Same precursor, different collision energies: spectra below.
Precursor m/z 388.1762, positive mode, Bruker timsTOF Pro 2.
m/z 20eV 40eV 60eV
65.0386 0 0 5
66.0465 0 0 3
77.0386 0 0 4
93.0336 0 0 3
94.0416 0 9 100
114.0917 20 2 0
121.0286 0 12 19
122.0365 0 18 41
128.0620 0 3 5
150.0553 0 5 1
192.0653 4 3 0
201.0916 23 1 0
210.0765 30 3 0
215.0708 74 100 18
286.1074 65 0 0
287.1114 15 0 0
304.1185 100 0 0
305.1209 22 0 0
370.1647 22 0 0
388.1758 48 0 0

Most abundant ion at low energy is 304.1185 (C16H18NO5+); at high energy it is 94.0416 (C6H6O+).
- Precursor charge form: [M+H]+
- Product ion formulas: 370.1647 C21H24NO5+; 304.1185 C16H18NO5+; 286.1074 C16H16NO4+; 215.0708 C13H11O3+; 210.0765 C10H12NO4+; 122.0365 C7H6O2+; 121.0286 C7H5O2+; 114.0917 C6H12NO+
- Predicted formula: C21H25NO6
- Identify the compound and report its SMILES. Cc1oc(C(=O)N(CCC(=O)O)C2CCOCC2)cc1COc1ccccc1
